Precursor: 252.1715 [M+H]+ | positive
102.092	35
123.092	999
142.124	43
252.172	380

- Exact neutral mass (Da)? 251.1634
- Neutral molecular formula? C13H21N3O2
- Which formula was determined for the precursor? C13H22N3O2+
- Functional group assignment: amide, alcohol, pyrazole
- Compound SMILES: CCC1(O)CN(C(=O)C(C)(C)c2cnn(C)c2)C1
- MS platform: Bruker timsTOF Pro 2
- Which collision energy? 20 eV
- Collision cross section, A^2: 158.9
